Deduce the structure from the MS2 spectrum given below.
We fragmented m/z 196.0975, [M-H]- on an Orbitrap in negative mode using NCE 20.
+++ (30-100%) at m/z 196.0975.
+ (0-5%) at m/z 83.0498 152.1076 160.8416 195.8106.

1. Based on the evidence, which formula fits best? C10H15NO3
2. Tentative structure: O=C1CCCCC2(C(=O)O)CCCN12
